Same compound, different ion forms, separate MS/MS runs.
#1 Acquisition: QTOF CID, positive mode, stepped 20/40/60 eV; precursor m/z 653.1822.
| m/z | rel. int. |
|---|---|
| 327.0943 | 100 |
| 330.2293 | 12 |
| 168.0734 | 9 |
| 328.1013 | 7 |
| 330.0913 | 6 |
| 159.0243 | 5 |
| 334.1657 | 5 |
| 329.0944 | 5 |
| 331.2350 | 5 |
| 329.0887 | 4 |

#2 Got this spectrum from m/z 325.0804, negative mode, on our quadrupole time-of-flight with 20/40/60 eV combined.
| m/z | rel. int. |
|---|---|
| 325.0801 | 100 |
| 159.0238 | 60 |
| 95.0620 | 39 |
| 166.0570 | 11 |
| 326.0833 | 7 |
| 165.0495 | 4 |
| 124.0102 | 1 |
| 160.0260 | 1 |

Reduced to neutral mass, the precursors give 326.0875 from 653.1822 as [2M+H]+; 326.0877 from 325.0804 as [M-H]-.
- Molecular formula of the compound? C13H18N4O2S2
- Fragment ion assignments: from the [2M+H]+ precursor, 327.0943 C13H19N4O2S2+
- Proposed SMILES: C1(C)CCc2nc(NS(=O)(=O)c3cnn(CC)c3)sc2C1
- Identify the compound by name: 1-ethyl-N-(6-methyl-4,5,6,7-tetrahydro-1,3-benzothiazol-2-yl)-1H-pyrazole-4-sulfonamide
